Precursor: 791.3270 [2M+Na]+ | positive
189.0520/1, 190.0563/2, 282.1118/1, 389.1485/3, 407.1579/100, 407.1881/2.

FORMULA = C21H24N2O5
SMILES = CCN(CC(=O)Nc1ccc2c(c1)OCCO2)C(=O)Cc1ccc(OC)cc1
INSTRUMENT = Bruker timsTOF Pro 2
COLLISION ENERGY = 60 eV
CCS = 268.6
